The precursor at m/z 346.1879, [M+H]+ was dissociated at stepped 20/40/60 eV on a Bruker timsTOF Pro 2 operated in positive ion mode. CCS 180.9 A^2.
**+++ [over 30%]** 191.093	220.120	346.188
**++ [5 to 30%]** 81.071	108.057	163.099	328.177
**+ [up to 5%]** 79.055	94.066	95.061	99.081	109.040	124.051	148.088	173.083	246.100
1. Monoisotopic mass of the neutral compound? 345.1801
2. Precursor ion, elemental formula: C17H24N5O3+
3. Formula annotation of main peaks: 220.120 C10H14N5O+, 191.093 C9H11N4O+, 81.071 C6H9+
4. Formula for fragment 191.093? C9H11N4O+
5. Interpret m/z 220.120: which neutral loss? C7H10O2
6. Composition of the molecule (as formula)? C17H23N5O3
7. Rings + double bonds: 9
8. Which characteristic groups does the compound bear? amide; imidazole
9. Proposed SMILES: C1(C(=O)N2CC(C)(c3nnc(-c4cn(C)cn4)o3)C2)CCC(C)(C)O1
